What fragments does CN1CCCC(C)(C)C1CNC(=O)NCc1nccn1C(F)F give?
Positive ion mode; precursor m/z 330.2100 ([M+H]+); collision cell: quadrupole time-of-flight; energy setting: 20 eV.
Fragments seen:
- tall [30-100%]: 183.150 [C10H19N2O+] / 330.211 [C15H26F2N5O+]
- medium [5-30%]: 157.170 [C9H21N2+]
CCS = 174.9
